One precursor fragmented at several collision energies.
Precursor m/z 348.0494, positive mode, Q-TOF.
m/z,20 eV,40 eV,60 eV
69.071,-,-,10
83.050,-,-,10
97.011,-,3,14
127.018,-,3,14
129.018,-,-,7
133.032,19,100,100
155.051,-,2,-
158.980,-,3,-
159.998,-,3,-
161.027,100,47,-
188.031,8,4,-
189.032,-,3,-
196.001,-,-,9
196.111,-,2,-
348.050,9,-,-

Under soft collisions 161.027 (C6H9O3S+) leads; under hard collisions 133.032 (C5H9O2S+) leads.
adduct: [M+H]+
fragments: 161.027 C6H9O3S+, 133.032 C5H9O2S+, 97.011 C5H5S+
formula: C14H18ClNO3S2
smiles: CCSc1ccc(Cl)cc1NC(=O)CC1CCS(=O)(=O)C1
name: N-[5-chloro-2-(ethylsulfanyl)phenyl]-2-(1,1-dioxo-1lambda6-thiolan-3-yl)acetamide
